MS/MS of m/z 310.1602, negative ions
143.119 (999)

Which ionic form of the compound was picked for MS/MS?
[M-H]-
Formula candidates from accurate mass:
C15H22F5N (+0.8 ppm), C10H20F3N7O (-2.1 ppm), C15H25N3O2S (+2.3 ppm); 24 CHNOPSFCl formulas within 10 ppm
What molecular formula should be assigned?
C15H25N3O2S
Fragment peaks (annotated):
143.119 C7H15N2O-
Structure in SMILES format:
CCc1ccc(CNC(=O)NC(C)C(=O)NC(C)CC)s1
MS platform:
Bruker timsTOF Pro 2
Energy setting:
20 eV
CCS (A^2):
178.9
